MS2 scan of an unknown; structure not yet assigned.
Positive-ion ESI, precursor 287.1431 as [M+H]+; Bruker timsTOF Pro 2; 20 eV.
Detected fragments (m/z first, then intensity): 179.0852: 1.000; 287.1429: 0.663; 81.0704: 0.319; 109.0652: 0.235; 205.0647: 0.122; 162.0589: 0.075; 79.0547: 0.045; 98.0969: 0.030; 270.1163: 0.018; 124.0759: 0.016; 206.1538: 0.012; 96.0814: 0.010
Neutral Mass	286.1351
Formula	C13H22N2O3S
Smiles	NS(=O)(=O)CC1CCCN(C(=O)C2CC2C2CC2)C1
